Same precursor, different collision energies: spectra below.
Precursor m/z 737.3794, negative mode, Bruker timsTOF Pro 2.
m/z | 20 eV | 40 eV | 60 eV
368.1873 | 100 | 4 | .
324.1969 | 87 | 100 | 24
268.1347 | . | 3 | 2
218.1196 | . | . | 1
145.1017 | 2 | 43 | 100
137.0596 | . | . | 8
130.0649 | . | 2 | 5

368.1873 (C22H26NO4-) dominates at low energy and 145.1017 (C11H13-) at high energy.
1. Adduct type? [2M-H]-
2. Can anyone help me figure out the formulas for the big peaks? 368.1873 C22H26NO4-; 324.1969 C21H26NO2-; 145.1017 C11H13-
3. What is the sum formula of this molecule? C22H27NO4
4. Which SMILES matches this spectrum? COc1cc(OC)cc(C(C(=O)O)N2CCc3ccccc3C(C)(C)C2)c1
